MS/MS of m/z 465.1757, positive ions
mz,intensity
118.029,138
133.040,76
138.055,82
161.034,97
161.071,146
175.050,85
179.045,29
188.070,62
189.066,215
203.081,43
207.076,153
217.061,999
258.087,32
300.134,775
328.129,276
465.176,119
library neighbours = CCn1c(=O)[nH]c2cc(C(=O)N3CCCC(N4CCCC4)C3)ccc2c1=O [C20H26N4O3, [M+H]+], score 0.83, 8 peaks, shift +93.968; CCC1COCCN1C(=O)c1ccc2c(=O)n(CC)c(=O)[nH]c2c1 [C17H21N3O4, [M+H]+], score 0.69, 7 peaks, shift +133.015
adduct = [M+H]+
formula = C24H24N4O6
fragments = 328.129 C17H18N3O4+; 300.134 C16H18N3O3+; 217.061 C11H9N2O3+; 189.066 C10H9N2O2+; 161.071 C9H9N2O+
groups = amide, benzene ring, piperidine, pyrimidine
smiles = CCn1c(=O)[nH]c2cc(C(=O)N3CCC(C(=O)Nc4ccc5c(c4)OCO5)CC3)ccc2c1=O
instrument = Orbitrap ID-X
collision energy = stepped or merged NCE 20/30/60
